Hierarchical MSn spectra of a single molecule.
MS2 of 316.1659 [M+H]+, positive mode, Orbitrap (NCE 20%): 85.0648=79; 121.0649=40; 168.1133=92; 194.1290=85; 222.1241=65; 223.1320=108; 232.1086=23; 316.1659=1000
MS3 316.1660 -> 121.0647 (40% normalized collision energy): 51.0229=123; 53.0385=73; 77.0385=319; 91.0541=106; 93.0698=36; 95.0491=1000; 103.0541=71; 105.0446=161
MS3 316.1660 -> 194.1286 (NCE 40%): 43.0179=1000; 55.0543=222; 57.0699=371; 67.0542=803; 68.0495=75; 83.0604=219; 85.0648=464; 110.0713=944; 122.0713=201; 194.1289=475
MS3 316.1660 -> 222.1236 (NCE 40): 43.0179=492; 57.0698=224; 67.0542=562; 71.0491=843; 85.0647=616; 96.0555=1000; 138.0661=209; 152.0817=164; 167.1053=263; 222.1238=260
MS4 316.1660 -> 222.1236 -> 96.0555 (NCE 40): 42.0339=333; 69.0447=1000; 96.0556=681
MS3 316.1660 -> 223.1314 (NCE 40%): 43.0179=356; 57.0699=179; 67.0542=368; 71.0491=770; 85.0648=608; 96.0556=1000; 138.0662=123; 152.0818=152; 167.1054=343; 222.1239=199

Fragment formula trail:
C17H22N3O3+ -(C9H13N3O2)-> C8H9O+
C17H22N3O3+ -(C7H6O2)-> C10H16N3O+
C17H22N3O3+ -(C6H6O)-> C11H16N3O2+ -(C7H10O2)-> C4H6N3+
C17H22N3O3+ -(C6H5O)-> C11H17N3O2+
FORMULA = C17H21N3O3
SMILES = CC(Oc1ccccc1)C(=O)Nc1cnn(CC2CCCO2)c1
